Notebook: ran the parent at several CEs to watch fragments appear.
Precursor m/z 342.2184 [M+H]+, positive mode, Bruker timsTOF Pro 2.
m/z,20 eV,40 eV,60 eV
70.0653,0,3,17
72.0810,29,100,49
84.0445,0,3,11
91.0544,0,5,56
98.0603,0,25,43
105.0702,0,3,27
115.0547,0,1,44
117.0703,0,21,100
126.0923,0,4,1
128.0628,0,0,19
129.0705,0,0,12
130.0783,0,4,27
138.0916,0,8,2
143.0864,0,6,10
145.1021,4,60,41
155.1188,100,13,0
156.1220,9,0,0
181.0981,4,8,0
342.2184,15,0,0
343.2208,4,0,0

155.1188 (C8H15N2O+) is most intense at low collision energy but is overtaken by 117.0703 (C9H9+) at high collision energy.
Based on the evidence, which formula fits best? C20H27N3O2. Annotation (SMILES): c1cccc2c1CC(CCNC(=O)NCC1CC(=O)N(C3CC3)C1)C2.
